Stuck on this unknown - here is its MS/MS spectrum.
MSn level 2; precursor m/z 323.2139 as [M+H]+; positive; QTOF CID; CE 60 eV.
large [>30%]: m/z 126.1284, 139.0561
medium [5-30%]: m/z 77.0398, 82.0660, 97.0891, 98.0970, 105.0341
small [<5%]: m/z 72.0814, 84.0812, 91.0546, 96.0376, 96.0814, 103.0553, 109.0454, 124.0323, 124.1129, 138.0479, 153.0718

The [M+H]+ assignment implies a neutral mass of 323.2139 - 1.0073 = 322.2066 Da.
Against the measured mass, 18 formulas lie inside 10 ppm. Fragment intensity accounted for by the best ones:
C18H27FN2O2 +3.0 ppm, 100%
C18H30N2OS -3.9 ppm, 54%
C21H26N2O +6.5 ppm, 97%
C23H27F -9.5 ppm, 54%
C18H27FN2O2 explains m/z 109.0454 as C7H6F+, a fragment for which C21H26N2O has no subformula.
Selected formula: C18H27FN2O2 (error +3.0 ppm, RDBE 6).
Peak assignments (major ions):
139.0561 C8H8FO+, loss of C10H20N2O
126.1284 C8H16N+, loss of C10H12FNO2
105.0341 C7H5O+, loss of C11H23FN2O
98.0970 C6H12N+, loss of C12H16FNO2
97.0891 C6H11N+, loss of C12H17FNO2
84.0812 C5H10N+, loss of C13H18FNO2; tetrahydropyridinium (piperidine type)
82.0660 C5H8N+, loss of C13H20FNO2
Structural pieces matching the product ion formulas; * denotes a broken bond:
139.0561 *Cc1ccc(OC)c(F)c1
126.1284 *CC1CCN(CC)CC1
105.0341 *c1ccc(OC)c(*)c1
82.0660 *C1CCN(*)CC1
The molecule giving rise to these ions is CCN1CCC(CNC(=O)CCc2ccc(OC)c(F)c2)CC1 (C18H27FN2O2).
Remember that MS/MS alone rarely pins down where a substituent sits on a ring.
